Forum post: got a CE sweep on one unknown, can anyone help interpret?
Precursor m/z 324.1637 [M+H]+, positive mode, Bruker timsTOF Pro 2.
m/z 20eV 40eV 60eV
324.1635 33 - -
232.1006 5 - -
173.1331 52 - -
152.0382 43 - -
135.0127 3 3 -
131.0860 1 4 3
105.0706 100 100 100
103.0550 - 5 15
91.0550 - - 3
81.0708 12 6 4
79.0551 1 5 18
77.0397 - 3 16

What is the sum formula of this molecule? C17H25NO3S. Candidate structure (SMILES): N(CC1(c2cccc(C)c2)CCCC1)C(=O)C(C)S(C)(=O)=O. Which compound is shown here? 2-methanesulfonyl-N-{[1-(3-methylphenyl)cyclopentyl]methyl}propanamide.
